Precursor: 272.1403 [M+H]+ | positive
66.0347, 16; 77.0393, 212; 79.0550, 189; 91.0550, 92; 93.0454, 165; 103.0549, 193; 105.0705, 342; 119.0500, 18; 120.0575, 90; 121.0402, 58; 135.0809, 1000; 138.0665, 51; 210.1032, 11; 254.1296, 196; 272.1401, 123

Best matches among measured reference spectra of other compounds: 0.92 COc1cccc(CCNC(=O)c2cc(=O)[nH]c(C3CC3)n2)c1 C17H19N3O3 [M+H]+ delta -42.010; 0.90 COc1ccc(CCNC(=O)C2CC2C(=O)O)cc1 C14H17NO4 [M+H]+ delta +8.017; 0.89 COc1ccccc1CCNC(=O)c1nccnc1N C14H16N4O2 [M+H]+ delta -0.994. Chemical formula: C15H17N3O2. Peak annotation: 254.1296 C15H16N3O+, 135.0809 C9H11O+, 105.0705 C8H9+, 103.0549 C8H7+, 77.0393 C6H5+. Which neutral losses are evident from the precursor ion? H2O (water) to 254.1296. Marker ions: 91.0550 = benzyl/tropylium, 77.0393 = phenyl. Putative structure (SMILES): COc1cccc(CCNC(=O)c2cnc(C)cn2)c1. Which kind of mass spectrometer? Bruker timsTOF Pro 2. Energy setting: stepped 20/40/60 eV.
